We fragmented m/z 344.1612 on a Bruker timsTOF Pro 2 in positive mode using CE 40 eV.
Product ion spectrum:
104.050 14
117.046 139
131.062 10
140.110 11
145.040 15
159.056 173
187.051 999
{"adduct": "[M+H]+", "neutral_mass": "343.1532", "formula": "C18H21N3O4", "smiles": "Cc1nc(-c2cccc(C(=O)N3CCCC(CCC(=O)O)C3)c2)no1"}
